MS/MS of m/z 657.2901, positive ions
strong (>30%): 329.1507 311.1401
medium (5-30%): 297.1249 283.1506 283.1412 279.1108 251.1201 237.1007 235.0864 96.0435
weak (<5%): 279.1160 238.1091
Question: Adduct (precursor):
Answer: [2M+H]+
Question: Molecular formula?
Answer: C18H20N2O4
Question: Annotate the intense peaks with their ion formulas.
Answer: 329.1507 C18H21N2O4+; 311.1401 C18H19N2O3+; 297.1249 C17H17N2O3+; 279.1108 C17H15N2O2+; 251.1201 C16H15N2O+; 237.1007 C15H13N2O+; 235.0864 C15H11N2O+
Question: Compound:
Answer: 3-(2-{2-[3-(methoxymethyl)phenyl]ethenyl}-4-methyl-6-oxo-1,6-dihydropyrimidin-5-yl)propanoic acid
Question: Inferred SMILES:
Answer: COCc1cccc(C=Cc2nc(C)c(CCC(=O)O)c(=O)[nH]2)c1
Question: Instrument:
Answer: Bruker timsTOF Pro 2
Question: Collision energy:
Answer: 60 eV
Question: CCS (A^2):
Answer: 235.2
